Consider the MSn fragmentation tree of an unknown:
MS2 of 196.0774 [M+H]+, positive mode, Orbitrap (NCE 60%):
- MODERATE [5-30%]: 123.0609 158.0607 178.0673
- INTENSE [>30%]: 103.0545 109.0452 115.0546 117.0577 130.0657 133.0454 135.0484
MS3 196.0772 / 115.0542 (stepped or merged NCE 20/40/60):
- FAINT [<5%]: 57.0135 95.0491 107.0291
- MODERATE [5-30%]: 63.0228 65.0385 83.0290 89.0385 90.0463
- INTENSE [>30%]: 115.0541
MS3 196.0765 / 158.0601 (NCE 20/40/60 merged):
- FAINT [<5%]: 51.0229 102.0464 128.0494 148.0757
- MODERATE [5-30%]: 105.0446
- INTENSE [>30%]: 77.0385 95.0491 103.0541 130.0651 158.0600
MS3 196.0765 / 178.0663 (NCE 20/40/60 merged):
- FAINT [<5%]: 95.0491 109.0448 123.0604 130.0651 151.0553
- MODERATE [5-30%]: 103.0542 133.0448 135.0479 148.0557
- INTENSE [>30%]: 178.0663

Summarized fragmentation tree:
C10H11FNO2+, minus CH4FNO2 gives C9H7+
C10H11FNO2+, minus FH3O gives C10H8NO+
C10H11FNO2+, minus H2O gives C10H9FNO+
1. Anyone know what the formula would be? C10H10FNO2
2. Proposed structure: O=C(O)c1ccc(F)c2c1CNCC2
